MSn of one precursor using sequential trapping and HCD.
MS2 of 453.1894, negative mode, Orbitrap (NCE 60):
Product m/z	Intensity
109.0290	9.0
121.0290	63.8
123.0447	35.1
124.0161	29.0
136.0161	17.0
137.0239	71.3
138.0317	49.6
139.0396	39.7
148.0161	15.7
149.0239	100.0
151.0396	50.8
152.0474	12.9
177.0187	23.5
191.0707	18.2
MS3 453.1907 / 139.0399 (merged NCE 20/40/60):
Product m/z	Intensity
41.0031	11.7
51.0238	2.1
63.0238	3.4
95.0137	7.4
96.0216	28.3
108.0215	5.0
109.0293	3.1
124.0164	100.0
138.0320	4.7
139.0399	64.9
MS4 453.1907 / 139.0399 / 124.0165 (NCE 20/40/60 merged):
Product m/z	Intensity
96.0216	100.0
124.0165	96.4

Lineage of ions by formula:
C26H29O7-, minus C19H22O4 gives C7H7O3-, minus CH3 gives C6H4O3-
1. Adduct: [M-H]-
2. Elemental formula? C26H30O7
3. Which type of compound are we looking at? Flavonoids / Flavans
4. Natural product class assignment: Shikimates and Phenylpropanoids > Flavonoids > Dihydroflavonols
5. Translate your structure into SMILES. C=C(C)C(CC=C(C)C)Cc1c(O)cc(OC)c2c1OC(c1ccc(O)cc1O)C(O)C2=O
6. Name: Kushenol I
